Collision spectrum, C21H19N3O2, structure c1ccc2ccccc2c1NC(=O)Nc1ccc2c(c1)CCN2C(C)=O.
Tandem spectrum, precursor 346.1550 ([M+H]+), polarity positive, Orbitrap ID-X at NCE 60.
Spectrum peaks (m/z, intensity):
117.070 8
133.076 5
135.091 8
143.073 11
144.081 100
145.065 6
155.060 10
161.071 6
